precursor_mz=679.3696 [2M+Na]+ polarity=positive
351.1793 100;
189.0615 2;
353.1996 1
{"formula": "C18H24N4O2", "instrument": "Bruker timsTOF Pro 2", "collision_energy": "60 eV", "ccs": "265.2"}
